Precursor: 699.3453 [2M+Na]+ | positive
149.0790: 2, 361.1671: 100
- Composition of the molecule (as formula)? C16H26N4O2S
- Moieties: sulfonamide
- Suggested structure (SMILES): CC(NS(=O)(=O)CC12CC3CC(CC(C3)C1)C2)c1nncn1C
- Instrument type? Bruker timsTOF Pro 2
- CE: 20/40/60 eV combined
- Collision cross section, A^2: 262.5
